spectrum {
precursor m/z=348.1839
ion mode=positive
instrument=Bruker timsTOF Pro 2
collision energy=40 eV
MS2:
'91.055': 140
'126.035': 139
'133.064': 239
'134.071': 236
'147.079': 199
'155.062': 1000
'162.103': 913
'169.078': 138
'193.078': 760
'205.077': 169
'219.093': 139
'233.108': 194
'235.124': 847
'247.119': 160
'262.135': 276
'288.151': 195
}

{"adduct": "[M+H]+", "formula": "C17H22FN5O2", "smiles": "COCc1n[nH]c(C2CN(c3cc(CO)c(F)cn3)CC2C2CC2)n1"}
